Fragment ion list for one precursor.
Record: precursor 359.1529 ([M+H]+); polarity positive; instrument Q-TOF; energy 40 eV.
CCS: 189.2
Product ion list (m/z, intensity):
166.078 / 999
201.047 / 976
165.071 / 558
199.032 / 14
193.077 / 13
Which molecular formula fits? C20H23ClN2O2. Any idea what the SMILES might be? O=C(O)CCN1CCN(C(c2ccccc2)c2ccccc2Cl)CC1.
